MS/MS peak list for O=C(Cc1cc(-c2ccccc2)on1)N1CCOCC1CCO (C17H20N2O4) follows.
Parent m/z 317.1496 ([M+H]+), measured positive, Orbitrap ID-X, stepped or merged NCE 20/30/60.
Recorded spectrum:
43.0179 : 179
58.0651 : 154
71.0493 : 88
86.0599 : 444
95.0493 : 85
103.0543 : 212
105.0336 : 434
114.0550 : 653
114.0912 : 354
126.0548 : 999
130.0653 : 218
132.1018 : 390
154.0498 : 735
161.0838 : 86
176.0709 : 86
176.1073 : 98
186.0551 : 129
271.1077 : 140
299.1393 : 460
